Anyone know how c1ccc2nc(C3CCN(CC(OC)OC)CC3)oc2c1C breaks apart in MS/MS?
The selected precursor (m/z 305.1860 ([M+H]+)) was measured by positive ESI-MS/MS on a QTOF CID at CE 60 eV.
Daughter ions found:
Abundant (over 30%): 77.0391; 80.0504; 96.0813; 106.0655; 107.0496; 107.0733; 108.0809; 134.0609; 136.0766; 146.0610; 160.0765; 171.0690; 172.0760; 174.0923; 184.0765; 186.0922; 200.1077
Less abundant (5 to 30%): 79.0547; 93.0577; 138.0924
